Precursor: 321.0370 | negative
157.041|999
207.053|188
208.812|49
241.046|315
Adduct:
[M-H]-
Elemental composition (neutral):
C14H14N2O3S2
What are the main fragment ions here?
241.046 C13H9N2OS-, 157.041 C9H5N2O-
How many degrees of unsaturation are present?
9
Annotated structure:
CS(=O)(=O)N1CCc2c(NC(=O)c3ccsc3)cccc21
Instrument:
Bruker timsTOF Pro 2
CE:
60 eV
CCS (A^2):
191.1
